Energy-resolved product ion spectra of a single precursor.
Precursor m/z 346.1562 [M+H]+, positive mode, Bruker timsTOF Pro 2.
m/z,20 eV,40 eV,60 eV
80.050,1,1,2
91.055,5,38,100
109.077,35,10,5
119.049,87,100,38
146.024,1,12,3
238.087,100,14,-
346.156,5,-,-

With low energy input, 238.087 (C15H12NO2+) is the prominent product ion; with high energy input, 91.055 (C7H7+) is.
1. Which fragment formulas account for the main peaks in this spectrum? 238.087 C15H12NO2+, 146.024 C8H4NO2+, 119.049 C8H7O+, 109.077 C6H9N2+, 91.055 C7H7+
2. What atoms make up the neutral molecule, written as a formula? C21H19N3O2
3. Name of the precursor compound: 2-methyl-N-(2-{[(pyridin-3-yl)methyl]carbamoyl}phenyl)benzamide
4. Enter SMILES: c1ccc(C)c(C(=O)Nc2ccccc2C(=O)NCc2cccnc2)c1
